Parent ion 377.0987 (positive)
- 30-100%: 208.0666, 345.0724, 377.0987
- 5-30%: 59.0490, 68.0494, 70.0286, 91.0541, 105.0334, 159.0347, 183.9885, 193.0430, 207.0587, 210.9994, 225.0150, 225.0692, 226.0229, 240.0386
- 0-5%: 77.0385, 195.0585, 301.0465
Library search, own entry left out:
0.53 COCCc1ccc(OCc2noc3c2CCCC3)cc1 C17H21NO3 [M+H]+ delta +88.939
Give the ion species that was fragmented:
[M+H]+
MolecularFormula:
C18H20N2O3S2
Precursor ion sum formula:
C18H21N2O3S2+
In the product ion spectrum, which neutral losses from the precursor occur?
CH4O (methanol) to 345.0724
Structure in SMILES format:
COCCn1c(SCC(=O)c2ccccc2)nc2c(c1=O)SC(C)C2
Instrument:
Orbitrap ID-X, MSn scans merged into one pseudo-MS2
CE:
merged NCE 20/30/40/60
